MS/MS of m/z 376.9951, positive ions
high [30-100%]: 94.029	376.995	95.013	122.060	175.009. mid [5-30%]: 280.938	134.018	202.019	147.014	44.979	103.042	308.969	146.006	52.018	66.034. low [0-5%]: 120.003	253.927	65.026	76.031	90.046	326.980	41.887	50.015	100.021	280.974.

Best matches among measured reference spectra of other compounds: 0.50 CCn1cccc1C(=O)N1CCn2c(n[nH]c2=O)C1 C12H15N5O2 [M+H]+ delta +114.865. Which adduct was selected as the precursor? [M+H]+. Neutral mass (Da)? 375.9881. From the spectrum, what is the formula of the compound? C16H13BrN2O2S. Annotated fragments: 122.060 C7H8NO+; 95.013 C5H3O2+; 94.029 C5H4NO+. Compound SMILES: CCN(C(=O)c1ccco1)c1nc(-c2ccc(Br)cc2)cs1. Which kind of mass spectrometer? Orbitrap ID-X, MSn scans merged into one pseudo-MS2. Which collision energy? NCE 20/30/40/60 merged.
